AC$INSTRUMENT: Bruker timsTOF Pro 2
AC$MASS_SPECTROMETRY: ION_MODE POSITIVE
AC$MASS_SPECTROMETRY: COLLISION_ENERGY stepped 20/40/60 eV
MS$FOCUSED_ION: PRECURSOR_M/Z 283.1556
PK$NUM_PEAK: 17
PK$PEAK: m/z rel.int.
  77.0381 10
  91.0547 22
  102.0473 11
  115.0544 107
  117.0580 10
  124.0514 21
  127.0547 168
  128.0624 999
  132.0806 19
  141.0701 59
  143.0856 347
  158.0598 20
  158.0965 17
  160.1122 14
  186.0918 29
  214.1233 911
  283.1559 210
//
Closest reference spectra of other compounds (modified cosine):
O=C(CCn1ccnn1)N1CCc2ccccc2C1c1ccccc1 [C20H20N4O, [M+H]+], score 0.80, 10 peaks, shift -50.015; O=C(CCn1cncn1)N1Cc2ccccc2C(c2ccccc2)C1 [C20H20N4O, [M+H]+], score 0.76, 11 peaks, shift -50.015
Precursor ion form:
[M+H]+
Enter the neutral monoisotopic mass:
282.1481
Candidate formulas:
C16H18N4O (+0.9 ppm), C12H26O5S (-6.3 ppm), C9H15FN10 (+6.4 ppm); 19 CHNOPSFCl formulas within 10 ppm
What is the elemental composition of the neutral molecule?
C16H18N4O
Top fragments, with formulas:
214.1233 C14H16NO+, 143.0856 C11H11+, 128.0624 C10H8+, 127.0547 C10H7+, 115.0544 C9H7+
Which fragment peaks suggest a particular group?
91.0547 = benzyl/tropylium
Connectivity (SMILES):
C(=O)(CCn1cncn1)N1Cc2ccccc2C2(CC2)C1
